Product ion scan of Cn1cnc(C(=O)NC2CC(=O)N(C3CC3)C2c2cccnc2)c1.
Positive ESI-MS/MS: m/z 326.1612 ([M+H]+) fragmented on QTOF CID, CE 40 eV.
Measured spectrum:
strong (>30%): 109.0402 118.0657 173.1081
medium (5-30%): 91.0549 117.0580 144.0690 145.0767 201.1032
weak (<5%): 92.0518 116.0502 130.0660 144.0453 156.0817 171.0928 173.0721
CCS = 184.4
